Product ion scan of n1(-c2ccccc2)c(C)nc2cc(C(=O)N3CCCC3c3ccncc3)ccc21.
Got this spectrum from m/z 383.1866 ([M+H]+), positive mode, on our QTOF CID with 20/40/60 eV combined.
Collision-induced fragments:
• 104.050|3
• 147.092|3
• 166.066|22
• 167.073|17
• 207.092|25
• 235.088|100
• 383.186|86
